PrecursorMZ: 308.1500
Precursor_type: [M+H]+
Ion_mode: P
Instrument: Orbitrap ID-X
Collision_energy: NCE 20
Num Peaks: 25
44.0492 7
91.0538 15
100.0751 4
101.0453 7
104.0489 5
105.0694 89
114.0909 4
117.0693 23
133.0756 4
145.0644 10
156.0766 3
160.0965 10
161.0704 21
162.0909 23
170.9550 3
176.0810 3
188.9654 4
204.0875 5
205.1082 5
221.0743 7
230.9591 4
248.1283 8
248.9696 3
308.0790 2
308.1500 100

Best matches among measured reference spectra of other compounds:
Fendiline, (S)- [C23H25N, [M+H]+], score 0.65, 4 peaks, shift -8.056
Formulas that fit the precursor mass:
C17H25NS2 (-0.4 ppm), C9H18F5N5O (-1.4 ppm), C17H17N5O (-1.9 ppm), C16H21NO5 (+2.4 ppm), C9H19ClFN9 (-2.8 ppm); 11 CHNOPSFCl formulas within 5 ppm
State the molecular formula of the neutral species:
C17H17N5O
MS2 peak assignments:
204.0875 C9H10N5O+; 162.0909 C10H12NO+; 145.0644 C10H9O+; 105.0694 C8H9+; 104.0489 C7H6N+; 91.0538 C7H7+; 44.0492 C2H6N+
Predicted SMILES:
CC(NC(=O)Cn1nnc(-c2ccccc2)n1)c1ccccc1
Compound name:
N-(1-phenylethyl)-2-(5-phenyl-2H-tetraazol-2-yl)acetamide
